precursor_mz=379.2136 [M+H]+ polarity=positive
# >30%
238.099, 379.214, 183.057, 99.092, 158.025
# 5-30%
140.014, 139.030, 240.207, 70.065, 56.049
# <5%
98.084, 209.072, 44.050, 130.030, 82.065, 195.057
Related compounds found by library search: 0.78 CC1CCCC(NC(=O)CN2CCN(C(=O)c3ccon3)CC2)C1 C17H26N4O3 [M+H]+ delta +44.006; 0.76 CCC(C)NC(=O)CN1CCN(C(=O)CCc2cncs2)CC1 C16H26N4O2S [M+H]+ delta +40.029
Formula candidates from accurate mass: C19H35FO2S2 (+0.2 ppm), C16H31ClF4N2O (+0.6 ppm), C19H27FN4O3 (-1.0 ppm), C15H31F4N2O2P (+1.0 ppm), C11H29ClF2N8O2 (-1.8 ppm); 26 CHNOPSFCl formulas within 5 ppm
Suggest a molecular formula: C19H27FN4O3
Peak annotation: 238.099 C11H13FN3O2+; 183.057 C8H8FN2O2+; 140.014 C6H3FNO2+; 139.030 C6H4FN2O+; 99.092 C5H11N2+
Can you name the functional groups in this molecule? amide; tertiary amine; pyridine; piperazine; aryl fluoride
Elucidated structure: CC1CCC(NC(=O)CN2CCN(C(=O)c3cc(F)c[nH]c3=O)CC2)CC1
Instrument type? Orbitrap ID-X
Which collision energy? NCE 20/30/60 merged
